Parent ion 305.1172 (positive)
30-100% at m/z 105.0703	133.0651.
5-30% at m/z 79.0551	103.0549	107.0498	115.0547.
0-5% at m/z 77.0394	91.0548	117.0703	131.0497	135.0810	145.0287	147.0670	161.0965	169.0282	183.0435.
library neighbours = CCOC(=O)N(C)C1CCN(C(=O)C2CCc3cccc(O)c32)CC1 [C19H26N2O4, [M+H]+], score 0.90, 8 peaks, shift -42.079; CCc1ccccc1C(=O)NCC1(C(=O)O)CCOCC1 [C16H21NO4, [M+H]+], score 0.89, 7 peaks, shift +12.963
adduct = [M+H]+
neutral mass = 304.1091
candidate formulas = C15H17ClN4O (+2.7 ppm), C17H17FO4 (-3.8 ppm), C15H25ClS2 (+4.3 ppm), C10H23ClFN2O3P (-6.5 ppm), C11H23Cl2FN2O2 (-7.0 ppm); 51 CHNOPSFCl formulas within 10 ppm
formula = C15H17ClN4O
fragments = 133.0651 C9H9O+, 107.0498 C7H7O+, 105.0703 C8H9+, 103.0549 C8H7+, 79.0551 C6H7+
rdbe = 9
groups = benzene ring, pyrimidine, aryl chloride
smiles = CCOc1ccc(C2CC2Nc2ncnc(N)c2Cl)cc1
name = 5-chloro-N4-[(1R,2S)-2-(4-ethoxyphenyl)cyclopropyl]pyrimidine-4,6-diamine
instrument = Bruker timsTOF Pro 2
collision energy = 40 eV
ccs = 183.3
